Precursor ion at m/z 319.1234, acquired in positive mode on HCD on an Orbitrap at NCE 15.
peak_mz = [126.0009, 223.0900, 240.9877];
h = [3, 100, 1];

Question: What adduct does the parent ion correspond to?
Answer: [M+H]+
Question: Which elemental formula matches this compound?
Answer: C15H18N4O2S
Question: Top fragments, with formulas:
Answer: 223.0900 C11H15N2OS+; 126.0009 C5H4NOS+
Question: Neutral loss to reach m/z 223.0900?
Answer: C4H4N2O
Question: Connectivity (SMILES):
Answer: Cc1ncsc1C(=O)N1CCCC(COc2ncccn2)C1
